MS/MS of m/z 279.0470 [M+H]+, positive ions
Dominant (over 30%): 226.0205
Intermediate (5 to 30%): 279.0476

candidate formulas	C12H11ClN4S (+1.5 ppm), C12H5F3N4O (-6.6 ppm), C14H12Cl2N2 (+7.1 ppm); 55 CHNOPSFCl formulas within 10 ppm
formula	C12H11ClN4S
fragments	226.0205 C9H9ClN3S+
groups	nitrile, thioether, benzene ring, aryl chloride
smiles	Cn1c(SCCC#N)nnc1-c1ccc(Cl)cc1
instrument	Bruker timsTOF Pro 2
collision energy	20 eV
ccs	160.2
